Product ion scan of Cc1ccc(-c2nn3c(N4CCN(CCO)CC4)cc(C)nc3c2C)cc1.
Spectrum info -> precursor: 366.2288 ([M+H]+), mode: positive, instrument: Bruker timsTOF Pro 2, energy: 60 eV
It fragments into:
107.0613 138
109.0770 99 C6H9N2+
119.0616 296
121.0767 389
135.0924 296
136.0905 104
148.0886 339 C8H10N3+
162.1036 999
188.1192 137
236.1186 127 C15H14N3+
265.1458 113 C16H17N4+
279.1614 112 C17H19N4+
